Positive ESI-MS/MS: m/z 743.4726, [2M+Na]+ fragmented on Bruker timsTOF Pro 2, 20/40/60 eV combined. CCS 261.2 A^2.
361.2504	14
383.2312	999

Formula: C21H32N2O3
Fragments: 383.2312 C21H32N2NaO3+
Rdbe: 7
